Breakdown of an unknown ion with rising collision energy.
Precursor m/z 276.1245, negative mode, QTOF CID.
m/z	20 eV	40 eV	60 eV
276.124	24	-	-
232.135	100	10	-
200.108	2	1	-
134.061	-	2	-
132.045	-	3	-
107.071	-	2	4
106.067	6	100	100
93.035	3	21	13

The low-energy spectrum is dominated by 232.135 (C14H18NO2-), the high-energy spectrum by 106.067 (C7H8N-).
How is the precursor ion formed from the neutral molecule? [M-H]-. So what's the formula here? C15H19NO4. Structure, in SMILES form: COC1(CC(=O)Nc2ccc(C(=O)O)c(C)c2)CCC1.
